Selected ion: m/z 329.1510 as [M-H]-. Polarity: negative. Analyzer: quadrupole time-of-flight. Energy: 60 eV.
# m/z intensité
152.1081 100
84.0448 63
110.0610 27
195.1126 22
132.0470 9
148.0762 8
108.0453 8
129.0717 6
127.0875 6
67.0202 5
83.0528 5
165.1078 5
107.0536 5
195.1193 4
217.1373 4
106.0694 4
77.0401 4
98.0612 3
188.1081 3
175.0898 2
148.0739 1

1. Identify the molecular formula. C18H22N2O4
2. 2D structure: O=C(O)c1ccc(CNC(=O)C2CCCN(C(=O)C3CC3)C2)cc1
